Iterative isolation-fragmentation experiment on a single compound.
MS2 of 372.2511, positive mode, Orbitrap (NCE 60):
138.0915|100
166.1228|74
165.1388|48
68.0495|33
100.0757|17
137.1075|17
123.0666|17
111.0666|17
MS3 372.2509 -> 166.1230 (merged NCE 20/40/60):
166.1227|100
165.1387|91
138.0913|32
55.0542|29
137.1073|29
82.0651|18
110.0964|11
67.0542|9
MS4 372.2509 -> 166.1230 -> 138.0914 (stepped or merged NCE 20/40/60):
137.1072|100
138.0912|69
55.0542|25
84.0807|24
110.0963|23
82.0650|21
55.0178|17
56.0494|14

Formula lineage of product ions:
C19H30N7O+ -(C9H14N6)-> C10H16NO+ -(C2H4)-> C8H12NO+
Question: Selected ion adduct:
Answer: [M+H]+
Question: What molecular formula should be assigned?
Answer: C19H29N7O
Question: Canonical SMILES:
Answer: Cc1cc(C)n(Cc2nnc(N3CCC(N4CCCCC4=O)CC3)n2C)n1
